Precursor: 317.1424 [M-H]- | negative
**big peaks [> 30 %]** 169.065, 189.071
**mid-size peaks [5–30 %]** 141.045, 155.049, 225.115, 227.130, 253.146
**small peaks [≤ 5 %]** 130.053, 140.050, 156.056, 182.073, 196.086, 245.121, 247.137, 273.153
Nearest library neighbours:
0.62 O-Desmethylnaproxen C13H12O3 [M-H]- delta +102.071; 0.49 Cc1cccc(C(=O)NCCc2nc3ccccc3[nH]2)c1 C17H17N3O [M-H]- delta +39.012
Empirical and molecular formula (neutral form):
C16H19FN4O2
Assign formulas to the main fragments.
253.146 C15H17N4-; 247.137 C13H16FN4-; 227.130 C13H15N4-; 225.115 C13H13N4-; 156.056 C9H6N3-; 141.045 C9H5N2-
Give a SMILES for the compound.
c1cccc(F)c1Cc1nnc2n1CCN(C(CC)C(=O)O)C2
MS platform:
Bruker timsTOF Pro 2
CE:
40 eV
CCS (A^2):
177.4
